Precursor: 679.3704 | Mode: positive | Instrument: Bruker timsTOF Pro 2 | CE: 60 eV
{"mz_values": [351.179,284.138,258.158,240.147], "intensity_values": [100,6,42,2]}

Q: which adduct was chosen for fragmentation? [2M+Na]+
Give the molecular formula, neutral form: C18H24N4O2
Major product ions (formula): 351.179 C18H24N4NaO2+, 284.138 C14H19N3NaO2+, 258.158 C13H21N3NaO+
Structural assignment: O=C(NCC(NC(=O)c1ccc[nH]1)C1CCCCC1)c1ccc[nH]1
